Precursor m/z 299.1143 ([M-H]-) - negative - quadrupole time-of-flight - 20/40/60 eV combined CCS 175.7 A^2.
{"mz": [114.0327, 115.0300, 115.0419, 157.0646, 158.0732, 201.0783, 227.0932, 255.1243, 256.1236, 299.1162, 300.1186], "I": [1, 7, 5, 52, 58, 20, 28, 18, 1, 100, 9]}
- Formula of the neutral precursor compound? C15H16N4O3
- Give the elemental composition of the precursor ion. C15H15N4O3-
- Assign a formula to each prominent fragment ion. 255.1243 C14H15N4O-; 227.0932 C12H11N4O-; 201.0783 C10H9N4O-; 158.0732 C9H8N3-; 157.0646 C11H9O-
- Proposed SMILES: Cc1nnc(-c2ccc(C(=O)NC3CC(C(=O)O)C3)cc2)[nH]1
